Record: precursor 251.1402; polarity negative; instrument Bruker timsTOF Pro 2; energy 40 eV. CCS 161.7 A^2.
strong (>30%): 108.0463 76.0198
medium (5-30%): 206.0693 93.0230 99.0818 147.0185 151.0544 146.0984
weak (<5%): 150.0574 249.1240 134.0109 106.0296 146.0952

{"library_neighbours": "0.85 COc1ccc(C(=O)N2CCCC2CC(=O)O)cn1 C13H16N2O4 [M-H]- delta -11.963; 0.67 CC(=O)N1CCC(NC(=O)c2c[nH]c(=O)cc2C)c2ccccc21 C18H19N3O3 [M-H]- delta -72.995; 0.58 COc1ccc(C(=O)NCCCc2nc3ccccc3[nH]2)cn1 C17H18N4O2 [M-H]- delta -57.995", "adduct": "[M-H]-", "neutral_mass": "252.1474", "candidate_formulas": "C13H20N2O3 (+0.3 ppm), C7H21N6O2P (+4.4 ppm), C12H25ClO3 (-6.9 ppm), C13H23ClF2 (+7.3 ppm), C11H17FN6 (-9.5 ppm); 9 CHNOPSFCl formulas within 10 ppm", "formula": "C13H20N2O3", "fragments": "108.0463 C6H6NO-; 99.0818 C6H11O-; 93.0230 C5H3NO-; 76.0198 C5H2N-", "name": "N-(1-hydroxy-2,3-dimethylbutan-2-yl)-6-methoxypyridine-3-carboxamide", "smiles": "COc1ccc(C(=O)NC(C)(CO)C(C)C)cn1"}
